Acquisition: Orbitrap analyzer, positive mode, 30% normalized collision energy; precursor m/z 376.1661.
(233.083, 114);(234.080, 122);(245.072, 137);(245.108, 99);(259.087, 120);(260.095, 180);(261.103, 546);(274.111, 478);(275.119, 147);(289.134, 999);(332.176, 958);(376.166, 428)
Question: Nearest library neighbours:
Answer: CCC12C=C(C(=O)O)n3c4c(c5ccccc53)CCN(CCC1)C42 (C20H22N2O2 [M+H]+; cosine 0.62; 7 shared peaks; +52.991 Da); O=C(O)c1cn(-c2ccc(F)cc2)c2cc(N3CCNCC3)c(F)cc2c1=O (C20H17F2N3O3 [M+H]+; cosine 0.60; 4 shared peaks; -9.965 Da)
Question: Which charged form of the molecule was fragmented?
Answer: [M+H]+
Question: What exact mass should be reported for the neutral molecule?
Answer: 375.1594
Question: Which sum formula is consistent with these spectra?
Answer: C19H22FN3O4
Question: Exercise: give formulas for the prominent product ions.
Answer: 332.176 C18H23FN3O2+, 289.134 C16H18FN2O2+, 275.119 C15H16FN2O2+, 274.111 C15H15FN2O2+, 245.072 C13H10FN2O2+
Question: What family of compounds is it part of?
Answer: Quinoline carboxylic acids
Question: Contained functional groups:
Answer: carboxylic acid, methoxy, secondary amine, aniline nitrogen, benzene ring, pyridine, piperazine
Question: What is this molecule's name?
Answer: Gatifloxacin
Question: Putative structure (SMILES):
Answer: COc1c(N2CCNC(C)C2)c(F)cc2c(=O)c(C(=O)O)cn(C3CC3)c12
